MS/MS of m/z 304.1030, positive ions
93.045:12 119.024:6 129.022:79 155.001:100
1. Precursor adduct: [M+H]+
2. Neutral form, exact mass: 303.0950
3. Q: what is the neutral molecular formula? C13H16ClF2N3O
4. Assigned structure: c1c(Cl)cncc1NC(=O)NC1(C)CCC(F)(F)CC1
5. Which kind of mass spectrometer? Bruker timsTOF Pro 2
6. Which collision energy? 40 eV
7. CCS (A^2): 175.8
